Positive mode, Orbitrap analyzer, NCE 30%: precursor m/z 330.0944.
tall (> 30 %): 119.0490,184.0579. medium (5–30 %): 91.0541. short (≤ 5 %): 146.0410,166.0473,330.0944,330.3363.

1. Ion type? [M+H]+
2. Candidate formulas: C15H14F3NO4 (-1.1 ppm), C10H20NO9P (-1.4 ppm), C8H20ClN7OS2 (+3.6 ppm), C12H15F4NO5 (-4.6 ppm); 35 CHNOPSFCl formulas within 5 ppm
3. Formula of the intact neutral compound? C15H14F3NO4
4. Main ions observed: 184.0579 C6H9F3NO2+; 119.0490 C8H7O+; 91.0541 C7H7+
5. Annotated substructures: carboxylic acid; amide; benzene ring; pyrrolidine; trifluoromethyl
6. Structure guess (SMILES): O=C(C1COc2ccccc21)N1CCC(C(=O)O)(C(F)(F)F)C1
